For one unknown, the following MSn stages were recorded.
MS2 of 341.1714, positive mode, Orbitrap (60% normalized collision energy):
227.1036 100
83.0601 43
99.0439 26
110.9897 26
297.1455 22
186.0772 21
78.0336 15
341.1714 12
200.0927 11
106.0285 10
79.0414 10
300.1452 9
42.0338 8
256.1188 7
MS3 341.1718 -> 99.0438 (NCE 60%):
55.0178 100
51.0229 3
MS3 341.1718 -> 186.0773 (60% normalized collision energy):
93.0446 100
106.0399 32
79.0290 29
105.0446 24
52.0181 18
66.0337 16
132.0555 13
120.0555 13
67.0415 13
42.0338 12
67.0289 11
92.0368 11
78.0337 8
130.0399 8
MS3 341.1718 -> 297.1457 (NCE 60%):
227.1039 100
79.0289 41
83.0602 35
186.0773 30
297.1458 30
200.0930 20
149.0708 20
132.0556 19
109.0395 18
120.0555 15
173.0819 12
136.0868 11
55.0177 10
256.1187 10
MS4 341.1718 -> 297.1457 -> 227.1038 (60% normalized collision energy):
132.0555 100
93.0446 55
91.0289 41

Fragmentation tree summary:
C17H21N6O2+ -(C12H14N6)-> C5H7O2+
C17H21N6O2+ -(C8H13NO2)-> C9H8N5+
C17H21N6O2+ -(C2H4O)-> C15H17N6O+ -(C4H6O)-> C11H11N6+
Adduct	[M+H]+
Formula	C17H20N6O2
Class	Organoheterocyclic compounds / Azaspirodecane derivatives
Smiles	Cc1nccn1-c1cc(N2CCC3(CC2)OCCO3)nc2ccnn12
